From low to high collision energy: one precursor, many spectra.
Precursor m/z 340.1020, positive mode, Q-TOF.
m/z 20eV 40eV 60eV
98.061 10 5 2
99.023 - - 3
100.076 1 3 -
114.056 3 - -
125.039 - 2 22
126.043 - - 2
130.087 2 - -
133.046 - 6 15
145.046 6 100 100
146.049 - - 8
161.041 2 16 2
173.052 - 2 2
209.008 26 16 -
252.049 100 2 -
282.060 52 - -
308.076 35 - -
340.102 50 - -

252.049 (C12H11FNO2S+) rules the low-energy spectrum, and 145.046 (C10H6F+) rules the high-energy one.
What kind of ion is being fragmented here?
[M+H]+
MS2 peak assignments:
308.076 C15H15FNO3S+; 282.060 C13H13FNO3S+; 252.049 C12H11FNO2S+; 209.008 C10H6FO2S+; 145.046 C10H6F+; 98.061 C5H8NO+
Based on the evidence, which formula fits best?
C16H18FNO4S
Output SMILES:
COCC1CN(S(=O)(=O)c2ccc3ccccc3c2F)CCO1
